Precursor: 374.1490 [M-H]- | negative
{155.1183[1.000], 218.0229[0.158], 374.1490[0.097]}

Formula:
C17H21F4N3O2
Major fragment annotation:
218.0229 C9H4F4NO-, 155.1183 C8H15N2O-
What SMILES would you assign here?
FC(F)(F)c1cc(F)ccc1CNC(=O)N1CCC(CNC(C)=O)CC1
Which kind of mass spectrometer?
Orbitrap ID-X
CE:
NCE 20%
